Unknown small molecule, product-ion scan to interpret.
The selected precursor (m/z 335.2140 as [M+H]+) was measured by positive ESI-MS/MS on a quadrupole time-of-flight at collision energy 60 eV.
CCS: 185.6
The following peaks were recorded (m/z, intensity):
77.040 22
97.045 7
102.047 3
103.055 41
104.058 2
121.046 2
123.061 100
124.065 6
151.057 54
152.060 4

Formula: C19H27FN2O2
Smiles: Cc1cc(C(=O)N2CCC(C3CC(N)CCO3)CC2)cc(C)c1F
